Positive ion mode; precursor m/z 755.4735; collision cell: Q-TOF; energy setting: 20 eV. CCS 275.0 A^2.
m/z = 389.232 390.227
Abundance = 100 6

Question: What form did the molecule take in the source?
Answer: [2M+Na]+
Question: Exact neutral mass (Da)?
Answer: 366.2420
Question: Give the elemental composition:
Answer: C22H30N4O
Question: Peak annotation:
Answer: 389.232 C22H30N4NaO+
